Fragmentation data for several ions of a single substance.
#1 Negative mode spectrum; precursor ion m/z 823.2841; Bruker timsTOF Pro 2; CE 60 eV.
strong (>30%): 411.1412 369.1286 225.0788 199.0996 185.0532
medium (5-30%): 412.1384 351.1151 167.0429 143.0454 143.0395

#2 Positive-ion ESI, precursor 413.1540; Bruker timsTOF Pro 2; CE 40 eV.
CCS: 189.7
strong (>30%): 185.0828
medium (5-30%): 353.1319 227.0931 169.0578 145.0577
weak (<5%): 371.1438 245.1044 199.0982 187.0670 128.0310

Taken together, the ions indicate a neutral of 412.1457 from 823.2841 as [2M-H]-, 412.1467 from 413.1540 as [M+H]+.
Which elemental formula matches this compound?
C20H18F2N6O2
Peak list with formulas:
from the [M+H]+ precursor, 371.1438 C18H17F2N6O+; 353.1319 C18H15F2N6+; 227.0931 C12H11N4O+; 169.0578 C8H7F2N2+; 145.0577 C6H7F2N2+
Q: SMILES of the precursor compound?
CC(=O)Nc1cc(F)c(F)cc1NC(=O)CCc1c(C)nc2c(C#N)cnn2c1C
